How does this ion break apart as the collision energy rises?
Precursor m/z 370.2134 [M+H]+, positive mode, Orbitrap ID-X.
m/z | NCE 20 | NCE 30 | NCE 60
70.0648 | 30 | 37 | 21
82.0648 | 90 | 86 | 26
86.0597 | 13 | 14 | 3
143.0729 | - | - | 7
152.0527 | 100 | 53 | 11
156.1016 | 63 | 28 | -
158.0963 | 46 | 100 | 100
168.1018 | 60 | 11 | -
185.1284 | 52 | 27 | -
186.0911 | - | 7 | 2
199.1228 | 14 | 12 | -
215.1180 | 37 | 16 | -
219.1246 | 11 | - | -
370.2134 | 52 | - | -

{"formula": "C21H27N3O3", "smiles": "CCc1cccc2c(CC(=O)N3CCC4(CC3)NC(=O)C(CC)O4)c[nH]c12"}
